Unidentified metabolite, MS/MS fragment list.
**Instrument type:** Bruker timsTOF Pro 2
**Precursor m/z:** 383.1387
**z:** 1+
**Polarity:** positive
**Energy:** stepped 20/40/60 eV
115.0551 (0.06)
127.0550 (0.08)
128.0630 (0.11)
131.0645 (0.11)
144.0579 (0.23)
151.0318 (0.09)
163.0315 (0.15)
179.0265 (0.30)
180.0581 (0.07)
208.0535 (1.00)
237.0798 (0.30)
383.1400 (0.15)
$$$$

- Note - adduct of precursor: [M+H]+
- Molecular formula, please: C19H19ClN6O
- Which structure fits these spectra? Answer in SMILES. O=C(NCc1nnnn1-c1ccccc1)C1CNCC1c1ccc(Cl)cc1
